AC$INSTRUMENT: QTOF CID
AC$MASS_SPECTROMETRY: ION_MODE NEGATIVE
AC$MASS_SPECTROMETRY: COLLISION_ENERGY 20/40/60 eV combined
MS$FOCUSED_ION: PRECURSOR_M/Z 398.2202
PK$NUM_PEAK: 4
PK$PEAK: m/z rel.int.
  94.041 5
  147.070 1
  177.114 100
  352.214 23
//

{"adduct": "[M+HCOO]-", "formula": "C20H27N5O", "neutral_losses": "CH2O2 (formic acid from the adduct) to 352.214", "smiles": "c1cccc(CCC(C)NC(=O)N2CCC(Nc3cccnn3)CC2)c1", "name": "N-(4-phenylbutan-2-yl)-4-[(pyridazin-3-yl)amino]piperidine-1-carboxamide"}
